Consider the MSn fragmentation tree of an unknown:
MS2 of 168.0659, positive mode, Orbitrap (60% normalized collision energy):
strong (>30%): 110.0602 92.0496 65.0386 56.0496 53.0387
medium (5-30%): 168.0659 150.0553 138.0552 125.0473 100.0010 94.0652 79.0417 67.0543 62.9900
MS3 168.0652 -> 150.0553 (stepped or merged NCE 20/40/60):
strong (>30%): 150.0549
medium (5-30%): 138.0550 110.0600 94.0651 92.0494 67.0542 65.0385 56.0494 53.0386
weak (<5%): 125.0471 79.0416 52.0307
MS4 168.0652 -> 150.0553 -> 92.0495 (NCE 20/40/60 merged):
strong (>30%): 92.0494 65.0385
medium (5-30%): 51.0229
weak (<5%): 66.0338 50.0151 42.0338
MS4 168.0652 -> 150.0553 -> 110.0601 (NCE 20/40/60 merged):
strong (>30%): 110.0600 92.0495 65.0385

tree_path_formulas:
C8H10NO3+ -(H2O)-> C8H8NO2+ -(C2H2O2)-> C6H6N+
C8H10NO3+ -(H2O)-> C8H8NO2+ -(C2O)-> C6H8NO+
Adduct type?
[M+H]+
Chemical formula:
C8H9NO3
Predicted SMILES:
Cc1ccc(C(=O)O)c(=O)n1C
